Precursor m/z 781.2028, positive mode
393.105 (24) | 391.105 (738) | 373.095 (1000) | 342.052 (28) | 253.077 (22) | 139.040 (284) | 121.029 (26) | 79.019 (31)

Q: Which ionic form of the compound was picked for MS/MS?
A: [2M+H]+
Q: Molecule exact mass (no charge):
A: 390.0982
Q: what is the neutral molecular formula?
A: C19H19ClN2O5
Q: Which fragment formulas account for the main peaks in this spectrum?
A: 391.105 C19H20ClN2O5+; 373.095 C19H18ClN2O4+; 139.040 C7H7O3+; 79.019 C5H3O+
Q: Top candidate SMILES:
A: Cc1oc(CNC(=O)C2CC(=O)N(C)C2c2cccc(Cl)c2)cc1C(=O)O
Q: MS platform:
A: Bruker timsTOF Pro 2
Q: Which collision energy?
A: 20/40/60 eV combined
Q: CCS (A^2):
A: 272.0
